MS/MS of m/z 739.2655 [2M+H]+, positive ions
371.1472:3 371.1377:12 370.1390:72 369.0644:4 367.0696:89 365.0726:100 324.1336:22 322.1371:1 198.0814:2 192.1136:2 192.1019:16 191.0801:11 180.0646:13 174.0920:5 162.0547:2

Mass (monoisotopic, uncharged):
369.1300
What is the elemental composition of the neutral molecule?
C17H18F3N3O3
Peak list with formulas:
192.1019 C11H14NO2+; 180.0646 C9H10NO3+
Predicted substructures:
carboxylic acid; amide; benzene ring; pyrazole; trifluoromethyl
Annotation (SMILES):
Cc1cn(C(C)(C)C(=O)Nc2cccc(CC(=O)O)c2)nc1C(F)(F)F
MS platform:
Bruker timsTOF Pro 2
Energy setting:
40 eV
CCS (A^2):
251.9
